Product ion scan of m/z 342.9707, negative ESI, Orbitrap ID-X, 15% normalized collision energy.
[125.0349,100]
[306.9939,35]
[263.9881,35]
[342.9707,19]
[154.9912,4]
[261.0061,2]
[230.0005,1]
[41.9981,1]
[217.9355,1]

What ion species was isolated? [M-H]-
Based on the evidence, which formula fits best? C13H10Cl2N2O3S
What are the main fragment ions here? 306.9939 C13H8ClN2O3S-; 125.0349 C5H5N2O2-
Structure, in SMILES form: O=C(CSCc1cc(=O)[nH]c(=O)[nH]1)c1ccc(Cl)cc1Cl
